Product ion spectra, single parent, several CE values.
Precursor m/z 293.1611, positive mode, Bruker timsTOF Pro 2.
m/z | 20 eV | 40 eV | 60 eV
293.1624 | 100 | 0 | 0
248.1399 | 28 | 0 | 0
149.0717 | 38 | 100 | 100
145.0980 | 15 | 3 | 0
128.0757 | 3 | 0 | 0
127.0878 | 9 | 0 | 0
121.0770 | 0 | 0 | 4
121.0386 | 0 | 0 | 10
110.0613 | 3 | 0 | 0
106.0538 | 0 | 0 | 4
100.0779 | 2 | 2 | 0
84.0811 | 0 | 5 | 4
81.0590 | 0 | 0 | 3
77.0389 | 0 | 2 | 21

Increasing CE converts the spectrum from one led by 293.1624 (C14H21N4O3+) to one led by 149.0717 (C8H9N2O+).
Adduct	[M+H]+
Fragments	248.1399 C13H18N3O2+, 149.0717 C8H9N2O+, 145.0980 C6H13N2O2+, 121.0386 C6H5N2O+, 77.0389 C6H5+
Formula	C14H20N4O3
Smiles	C1N(C(=O)c2[nH]nc3c2CCCC3)CCCC1(O)C(N)=O
